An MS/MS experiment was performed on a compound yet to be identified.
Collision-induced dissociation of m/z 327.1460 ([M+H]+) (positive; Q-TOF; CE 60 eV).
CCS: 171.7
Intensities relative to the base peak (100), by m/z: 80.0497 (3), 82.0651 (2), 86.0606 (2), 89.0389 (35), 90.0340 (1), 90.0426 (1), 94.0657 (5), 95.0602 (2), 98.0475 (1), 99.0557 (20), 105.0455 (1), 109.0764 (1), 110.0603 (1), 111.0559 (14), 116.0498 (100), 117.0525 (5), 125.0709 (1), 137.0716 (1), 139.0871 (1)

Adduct [M+H]+ -> M = 327.1460 - 1.0073 = 326.1387 Da
Formula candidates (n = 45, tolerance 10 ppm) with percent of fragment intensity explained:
C10H18N10OS +0.5 ppm, 100%
C14H19FN4O4 -0.9 ppm, 100%
C17H18N4O3 +2.6 ppm, 100%
C12H19ClN8O +5.2 ppm, 100%
C11H19N8O2P +5.7 ppm, 100%
Equal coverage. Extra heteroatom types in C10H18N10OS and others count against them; C17H18N4O3 stands (+2.6 ppm, RDBE 11).
Proposed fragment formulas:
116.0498 C8H6N+, loss of C9H13N3O3
111.0559 C5H7N2O+, loss of C12H12N2O2
99.0557 C4H7N2O+, loss of C13H12N2O2
89.0389 C7H5+, loss of C10H14N4O3
In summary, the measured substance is Cn1cc(OC2COCC2NC(=O)Cc2ccc(C#N)cc2)cn1, of composition C17H18N4O3.
